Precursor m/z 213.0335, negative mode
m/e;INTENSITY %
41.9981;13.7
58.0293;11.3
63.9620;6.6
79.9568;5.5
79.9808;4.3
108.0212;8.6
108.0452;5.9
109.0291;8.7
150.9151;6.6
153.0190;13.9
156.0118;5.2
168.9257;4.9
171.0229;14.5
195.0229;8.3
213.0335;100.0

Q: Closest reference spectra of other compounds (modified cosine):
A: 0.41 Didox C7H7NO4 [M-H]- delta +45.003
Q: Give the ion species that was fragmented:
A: [M-H]-
Q: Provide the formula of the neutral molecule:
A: C8H10N2O3S
Q: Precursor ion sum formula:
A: C8H9N2O3S-
Q: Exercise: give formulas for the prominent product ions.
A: 195.0229 C8H7N2O2S-, 171.0229 C6H7N2O2S-, 63.9620 O2S-, 58.0293 C2H4NO-, 41.9981 CNO-
Q: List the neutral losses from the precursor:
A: H2O (water) to 195.0229, C2H2O (ketene) to 171.0229
Q: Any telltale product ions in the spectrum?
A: 41.9981 = cyanate
Q: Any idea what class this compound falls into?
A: Benzenesulfonamides
Q: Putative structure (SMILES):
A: CC(=O)NS(=O)(=O)c1ccc(N)cc1
Q: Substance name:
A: sulfacetamide
Q: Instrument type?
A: Orbitrap ID-X
Q: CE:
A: stepped or merged NCE 20/45/60
